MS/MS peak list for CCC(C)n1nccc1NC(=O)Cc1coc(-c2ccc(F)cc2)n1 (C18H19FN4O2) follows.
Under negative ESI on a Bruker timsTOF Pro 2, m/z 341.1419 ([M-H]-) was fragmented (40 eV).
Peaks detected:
82.041 999 C3H4N3-
95.029 72 C6H4F-
108.019 136 C4H2N3O-
120.025 71
137.041 77
138.103 90 C7H12N3-
161.047 59 C7H5N4O-
162.036 101 C9H5FNO-
174.036 439 C10H5FNO-
174.104 74
202.031 592 C11H5FNO2-
215.062 240
220.110 65
285.080 759 C14H10FN4O2-
313.147 71 C17H18FN4O-
341.145 361 C18H18FN4O2-
CCS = 189.5
